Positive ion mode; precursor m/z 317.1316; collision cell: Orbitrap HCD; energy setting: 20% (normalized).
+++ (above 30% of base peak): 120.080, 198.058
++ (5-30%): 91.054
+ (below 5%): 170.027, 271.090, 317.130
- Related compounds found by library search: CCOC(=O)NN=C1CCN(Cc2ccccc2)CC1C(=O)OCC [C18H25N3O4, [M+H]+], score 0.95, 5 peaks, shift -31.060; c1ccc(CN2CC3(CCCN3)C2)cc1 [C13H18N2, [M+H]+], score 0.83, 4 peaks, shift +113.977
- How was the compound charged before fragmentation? [M+H]+
- Anyone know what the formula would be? C17H20N2O2S
- Assign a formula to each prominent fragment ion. 198.058 C9H12NO2S+, 170.027 C7H8NO2S+, 120.080 C8H10N+, 91.054 C7H7+
- Indicative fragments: 91.054 = benzyl/tropylium
- Into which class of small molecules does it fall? Organoheterocyclic compounds > Thienopyridines
- Translate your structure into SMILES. CCOC(=O)c1c(N)sc2c1CCN(Cc1ccccc1)C2
- Compound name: Tinoridine
